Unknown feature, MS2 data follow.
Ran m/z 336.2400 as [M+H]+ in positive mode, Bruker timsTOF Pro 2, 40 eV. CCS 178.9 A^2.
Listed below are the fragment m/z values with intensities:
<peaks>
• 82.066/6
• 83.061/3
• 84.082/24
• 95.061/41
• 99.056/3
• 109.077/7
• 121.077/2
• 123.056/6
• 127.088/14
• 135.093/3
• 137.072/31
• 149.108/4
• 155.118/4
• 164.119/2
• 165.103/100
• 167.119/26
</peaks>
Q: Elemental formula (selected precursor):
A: C17H30N5O2+
Q: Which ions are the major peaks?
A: 165.103 C9H13N2O+; 137.072 C7H9N2O+; 95.061 C5H7N2+
Q: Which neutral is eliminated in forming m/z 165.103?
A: C8H17N3O
Q: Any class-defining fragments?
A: 84.082 = tetrahydropyridinium (piperidine type)
Q: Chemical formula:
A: C17H29N5O2
Q: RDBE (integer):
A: 6
Q: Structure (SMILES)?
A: CCNC(=O)N1CCC(NC2CCCOC2c2cnn(C)c2)CC1
Q: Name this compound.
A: N-ethyl-4-{[(2R,3S)-2-(1-methyl-1H-pyrazol-4-yl)oxan-3-yl]amino}piperidine-1-carboxamide
